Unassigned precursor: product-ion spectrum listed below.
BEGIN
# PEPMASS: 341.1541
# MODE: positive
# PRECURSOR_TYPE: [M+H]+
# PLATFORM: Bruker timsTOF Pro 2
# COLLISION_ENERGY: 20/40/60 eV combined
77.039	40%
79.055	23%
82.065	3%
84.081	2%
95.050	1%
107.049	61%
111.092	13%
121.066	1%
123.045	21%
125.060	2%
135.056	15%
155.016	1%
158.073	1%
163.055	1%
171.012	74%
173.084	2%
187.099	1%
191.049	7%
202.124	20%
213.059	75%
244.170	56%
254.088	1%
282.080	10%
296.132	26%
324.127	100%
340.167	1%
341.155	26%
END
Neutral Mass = 340.1457
Precursor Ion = C16H25N2O4S+
Fragments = 324.127 C16H22NO4S+, 213.059 C10H13O3S+, 171.012 C7H7O3S+, 107.049 C7H7O+, 77.039 C6H5+
Neutral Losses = H3N (ammonia) to 324.127
Diagnostic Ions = 77.039 = phenyl
Formula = C16H24N2O4S
Rdbe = 6
Groups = amide; sulfonamide; benzene ring; pyrrolidine
Smiles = Cc1cc(S(=O)(=O)N2CC(C)C(C(N)=O)C2)ccc1OC(C)C
